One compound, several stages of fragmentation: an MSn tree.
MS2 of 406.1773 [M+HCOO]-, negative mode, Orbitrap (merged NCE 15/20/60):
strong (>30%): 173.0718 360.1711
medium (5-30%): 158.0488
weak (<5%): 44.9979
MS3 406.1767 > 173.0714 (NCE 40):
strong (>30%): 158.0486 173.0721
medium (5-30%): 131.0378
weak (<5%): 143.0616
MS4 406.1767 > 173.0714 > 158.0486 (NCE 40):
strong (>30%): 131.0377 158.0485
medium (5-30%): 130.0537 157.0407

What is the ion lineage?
C23H24N3O4- -(C13H15NO3)-> C10H9N2O- -(CH3)-> C9H6N2O-
Formula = C22H23N3O2
Smiles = c1cccc2c1CCCC2(C)NC(=O)Nc1ccc2ccc(=O)n(C)c2c1
